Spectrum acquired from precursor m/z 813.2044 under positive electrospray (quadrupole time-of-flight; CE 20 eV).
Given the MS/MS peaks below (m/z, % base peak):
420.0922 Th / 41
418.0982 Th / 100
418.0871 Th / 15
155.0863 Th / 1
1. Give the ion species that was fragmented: [2M+Na]+
2. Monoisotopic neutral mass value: 395.1070
3. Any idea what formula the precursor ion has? C36H44Cl2N6NaO6S2+
4. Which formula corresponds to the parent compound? C18H22ClN3O3S
5. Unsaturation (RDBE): 9
6. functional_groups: methoxy; urea; benzene ring; morpholine; thiazole; aryl chloride
7. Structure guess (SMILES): COCC1CN(C(=O)Nc2ncc(Cc3ccc(C)c(Cl)c3)s2)CCO1
